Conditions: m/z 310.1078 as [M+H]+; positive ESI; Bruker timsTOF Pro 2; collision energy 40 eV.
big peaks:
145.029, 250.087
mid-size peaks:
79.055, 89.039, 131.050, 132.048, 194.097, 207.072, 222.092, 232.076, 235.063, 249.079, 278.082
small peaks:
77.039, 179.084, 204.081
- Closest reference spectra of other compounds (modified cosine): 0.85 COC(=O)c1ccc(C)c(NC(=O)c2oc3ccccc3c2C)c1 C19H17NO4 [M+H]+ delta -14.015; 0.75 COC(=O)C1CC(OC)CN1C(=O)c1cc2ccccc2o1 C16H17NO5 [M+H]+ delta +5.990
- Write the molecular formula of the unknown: C18H15NO4
- Give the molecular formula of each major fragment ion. 250.087 C16H12NO2+, 145.029 C9H5O2+, 131.050 C9H7O+
- What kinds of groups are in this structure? ester; amide; methoxy; benzene ring; furan
- Resolved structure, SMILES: COC(=O)c1ccc(C)c(NC(=O)c2cc3ccccc3o2)c1
